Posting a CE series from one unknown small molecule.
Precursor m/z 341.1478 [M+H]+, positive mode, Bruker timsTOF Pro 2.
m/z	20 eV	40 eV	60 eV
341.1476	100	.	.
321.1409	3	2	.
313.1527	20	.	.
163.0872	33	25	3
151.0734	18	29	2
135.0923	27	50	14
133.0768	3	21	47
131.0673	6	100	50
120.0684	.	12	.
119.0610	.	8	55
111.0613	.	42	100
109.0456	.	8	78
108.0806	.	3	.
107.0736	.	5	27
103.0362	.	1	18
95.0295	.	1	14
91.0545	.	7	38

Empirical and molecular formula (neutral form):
C17H19F3N2O2
Structure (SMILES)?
CN1C(=O)CN(C(=O)C2CCCC(C(F)(F)F)C2)c2ccccc21
